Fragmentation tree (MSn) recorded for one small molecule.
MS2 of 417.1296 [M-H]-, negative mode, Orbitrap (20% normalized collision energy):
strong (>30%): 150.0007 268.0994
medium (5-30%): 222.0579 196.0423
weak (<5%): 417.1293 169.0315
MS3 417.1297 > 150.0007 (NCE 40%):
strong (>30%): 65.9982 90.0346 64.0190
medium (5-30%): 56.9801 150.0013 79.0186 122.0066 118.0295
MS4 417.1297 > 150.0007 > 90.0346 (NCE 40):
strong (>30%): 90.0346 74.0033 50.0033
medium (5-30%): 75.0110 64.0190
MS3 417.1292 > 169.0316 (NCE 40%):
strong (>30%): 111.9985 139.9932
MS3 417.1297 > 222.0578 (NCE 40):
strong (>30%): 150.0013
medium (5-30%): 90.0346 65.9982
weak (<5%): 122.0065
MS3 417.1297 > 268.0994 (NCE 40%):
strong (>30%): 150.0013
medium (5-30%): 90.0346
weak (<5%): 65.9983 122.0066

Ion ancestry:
C21H25N2O3S2- -(C14H21NO2S)-> C7H4NOS- -(COS)-> C6H4N-
C21H25N2O3S2- -(C13H16N2OS)-> C8H9O2S-
C21H25N2O3S2- -(C10H13NOS)-> C11H12NO2S-
FORMULA	C21H26N2O3S2
SMILES	CCOC(=O)c1c(NC(=S)NCc2ccccc2)sc2c1CC(C)(CC)OC2
